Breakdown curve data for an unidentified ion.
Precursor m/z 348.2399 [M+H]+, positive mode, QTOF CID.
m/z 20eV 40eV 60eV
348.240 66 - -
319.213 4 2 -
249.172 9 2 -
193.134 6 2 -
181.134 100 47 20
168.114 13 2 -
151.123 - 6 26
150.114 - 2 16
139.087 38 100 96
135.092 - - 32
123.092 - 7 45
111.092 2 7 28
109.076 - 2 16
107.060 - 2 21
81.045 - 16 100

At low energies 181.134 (C10H17N2O+) dominates the spectrum; 81.045 (C4H5N2+) does so at high energies.
1. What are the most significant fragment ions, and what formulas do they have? 181.134 C10H17N2O+, 168.114 C8H14N3O+, 151.123 C9H15N2+, 150.114 C9H14N2+, 139.087 C7H11N2O+, 135.092 C8H11N2+, 123.092 C7H11N2+, 111.092 C6H11N2+
2. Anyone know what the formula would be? C18H29N5O2
3. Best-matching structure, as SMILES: COCCn1cc(CNCC2CCOC2c2c(C)nn(C)c2C)cn1
